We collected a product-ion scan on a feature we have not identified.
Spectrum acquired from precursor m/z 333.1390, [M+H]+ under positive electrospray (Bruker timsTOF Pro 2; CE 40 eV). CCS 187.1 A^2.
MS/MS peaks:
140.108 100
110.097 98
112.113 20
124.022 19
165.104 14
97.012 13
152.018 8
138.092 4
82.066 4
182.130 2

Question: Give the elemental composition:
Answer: C16H20N4O2S
Question: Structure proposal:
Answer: c1nc(C2CC2)c(-c2nc(C3CN4CCCCC4CO3)no2)s1
